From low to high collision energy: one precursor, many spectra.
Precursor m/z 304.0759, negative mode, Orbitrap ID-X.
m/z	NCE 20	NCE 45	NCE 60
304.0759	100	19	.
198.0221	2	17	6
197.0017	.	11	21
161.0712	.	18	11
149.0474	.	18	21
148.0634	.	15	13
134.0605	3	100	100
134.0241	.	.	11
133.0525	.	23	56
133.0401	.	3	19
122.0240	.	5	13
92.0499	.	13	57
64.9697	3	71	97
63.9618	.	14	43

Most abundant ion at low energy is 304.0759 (C14H14N3O3S-); at high energy it is 134.0605 (C8H8NO-).
Which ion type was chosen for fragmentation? [M-H]-. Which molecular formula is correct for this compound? C14H15N3O3S. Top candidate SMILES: CC(=O)Nc1ccc(S(=O)(=O)NCc2cccnc2)cc1. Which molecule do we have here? N-(4-{[(3-pyridinylmethyl)amino]sulfonyl}phenyl)acetamide.
